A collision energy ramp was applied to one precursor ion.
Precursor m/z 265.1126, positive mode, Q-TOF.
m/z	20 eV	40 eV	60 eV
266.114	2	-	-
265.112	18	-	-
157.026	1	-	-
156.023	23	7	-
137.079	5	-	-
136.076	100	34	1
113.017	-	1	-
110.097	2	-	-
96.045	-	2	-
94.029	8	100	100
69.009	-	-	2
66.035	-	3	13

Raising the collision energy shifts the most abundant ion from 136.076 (C8H10NO+) to 94.029 (C5H4NO+).
adduct	[M+H]+
fragments	156.023 C5H6N3OS+, 136.076 C8H10NO+, 94.029 C5H4NO+, 66.035 C4H4N+
formula	C12H16N4OS
smiles	CCc1nnc(NC(=O)c2cccn2C(C)C)s1
